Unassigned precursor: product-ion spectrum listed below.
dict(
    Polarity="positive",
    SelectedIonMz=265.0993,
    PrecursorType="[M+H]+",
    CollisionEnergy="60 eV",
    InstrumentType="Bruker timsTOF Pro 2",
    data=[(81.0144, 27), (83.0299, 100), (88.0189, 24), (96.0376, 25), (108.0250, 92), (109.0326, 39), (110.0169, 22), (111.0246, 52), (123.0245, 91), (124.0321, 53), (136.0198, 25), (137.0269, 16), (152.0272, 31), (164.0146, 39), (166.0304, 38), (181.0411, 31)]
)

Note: [M+H]+ assumed; M = 265.0993 - 1.0073 = 264.0920 Da.
Mass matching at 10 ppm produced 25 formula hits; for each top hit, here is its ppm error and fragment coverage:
C13H13FN2O3 +3.8 ppm, 98%
C11H10F2N6 -5.6 ppm, 77%
C7H14FN6O2P +7.7 ppm, 93%
C16H12N2O2 +8.1 ppm, 60%
C8H11F3N6O -9.9 ppm, 71%
Formula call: C13H13FN2O3 | +3.8 ppm | RDBE 8
My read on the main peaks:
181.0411 C8H6FN2O2+, loss of C5H8O
164.0146 C8H3FNO2+, loss of C5H11NO
Suggested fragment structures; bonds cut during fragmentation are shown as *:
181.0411 *n1ncc2c(O)ccc(F)c2c1=O
Best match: O=c1c2c(F)ccc(O)c2cnn1C1CCOCC1 [C13H13FN2O3]
